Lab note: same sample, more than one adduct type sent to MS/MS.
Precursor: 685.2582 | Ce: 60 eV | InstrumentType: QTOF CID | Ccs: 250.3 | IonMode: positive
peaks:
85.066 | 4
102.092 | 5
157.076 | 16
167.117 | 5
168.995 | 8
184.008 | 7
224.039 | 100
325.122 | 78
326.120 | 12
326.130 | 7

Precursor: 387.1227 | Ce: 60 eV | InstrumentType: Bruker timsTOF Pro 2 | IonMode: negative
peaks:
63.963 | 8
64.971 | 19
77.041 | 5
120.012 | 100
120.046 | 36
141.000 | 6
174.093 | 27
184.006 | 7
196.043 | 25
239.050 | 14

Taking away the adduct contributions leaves 342.1255 from 685.2582 as [2M+H]+; 342.1245 from 387.1227 as [M+HCOO]-.
Which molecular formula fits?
C15H22N2O5S
Main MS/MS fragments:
from the [M+HCOO]- precursor, 196.043 C9H10NO2S-; 174.093 C11H12NO-; 120.046 C7H6NO-; 120.012 C3H6NO2S-; 64.971 HO2S-
What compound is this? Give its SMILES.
C=CCNS(=O)(=O)c1cccc(C(=O)NCC(C)(CO)CO)c1
